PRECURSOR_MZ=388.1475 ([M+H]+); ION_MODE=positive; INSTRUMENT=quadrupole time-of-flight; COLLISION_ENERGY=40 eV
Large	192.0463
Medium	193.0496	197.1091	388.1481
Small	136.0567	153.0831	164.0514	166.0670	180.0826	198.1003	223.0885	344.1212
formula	C20H19F2N3O3
precursor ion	C20H20F2N3O3+
rdbe	12
groups	amide, lactam, aniline nitrogen, benzene ring, morpholine, aryl fluoride
smiles	O=C1CCc2cc(C(=O)Nc3cc(F)cc(N4CCOCC4)c3)c(F)cc2N1
